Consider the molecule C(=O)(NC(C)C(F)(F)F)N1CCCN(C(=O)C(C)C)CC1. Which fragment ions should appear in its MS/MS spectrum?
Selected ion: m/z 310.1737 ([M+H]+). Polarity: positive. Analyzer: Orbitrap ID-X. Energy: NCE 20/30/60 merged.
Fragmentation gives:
41.0385 6 C3H5+
43.0542 6 C3H7+
58.0649 17 C3H8N+
84.0804 10 C5H10N+
99.0549 7 C4H7N2O+
99.0913 12 C5H11N2+
101.1072 60 C5H13N2+
127.0865 100 C6H11N2O+
128.1069 6 C7H14NO+
171.1493 44 C9H19N2O+
310.1738 11 C13H23F3N3O2+
